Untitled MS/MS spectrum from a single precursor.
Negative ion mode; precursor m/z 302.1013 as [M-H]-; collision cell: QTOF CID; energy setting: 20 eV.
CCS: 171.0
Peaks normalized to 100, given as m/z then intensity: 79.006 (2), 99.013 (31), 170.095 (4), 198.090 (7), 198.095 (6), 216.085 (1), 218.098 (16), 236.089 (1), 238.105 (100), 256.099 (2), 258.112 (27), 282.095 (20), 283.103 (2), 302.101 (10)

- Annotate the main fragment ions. 282.095 C14H14F2NO3-, 258.112 C13H15F3NO-, 238.105 C13H14F2NO-, 218.098 C13H13FNO-, 99.013 C4H2FNO-
- NEUTRAL_LOSSES: FH (hydrogen fluoride) to 282.095, CO2 (carbon dioxide) to 258.112
- So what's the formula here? C14H16F3NO3
- Output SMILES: C(=O)(CCC(F)(F)F)Nc1ccc(C(C)(C)C(=O)O)cc1
